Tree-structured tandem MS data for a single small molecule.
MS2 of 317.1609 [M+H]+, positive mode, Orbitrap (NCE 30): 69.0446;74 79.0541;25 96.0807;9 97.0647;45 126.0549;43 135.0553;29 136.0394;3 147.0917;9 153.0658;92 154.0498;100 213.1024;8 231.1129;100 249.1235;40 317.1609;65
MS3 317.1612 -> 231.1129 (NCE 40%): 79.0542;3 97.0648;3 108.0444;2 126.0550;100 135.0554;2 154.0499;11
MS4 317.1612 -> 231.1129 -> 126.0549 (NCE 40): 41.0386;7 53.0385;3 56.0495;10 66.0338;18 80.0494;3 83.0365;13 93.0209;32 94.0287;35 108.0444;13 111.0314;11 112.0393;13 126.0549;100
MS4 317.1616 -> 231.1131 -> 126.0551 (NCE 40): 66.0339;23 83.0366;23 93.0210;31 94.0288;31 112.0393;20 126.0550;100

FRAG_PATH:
C16H21N4O3+ -(C3H6N2O)-> C13H15N2O2+ -(C7H7N)-> C6H8NO2+
C16H21N4O3+ -(C3H6N2O)-> C13H15N2O2+ -(C7H7N)-> C6H8NO2+
- Formula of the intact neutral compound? C16H20N4O3
- Report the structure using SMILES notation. COc1cccc(C(=O)NC2CC(Cn3ccnc3)CC2O)n1
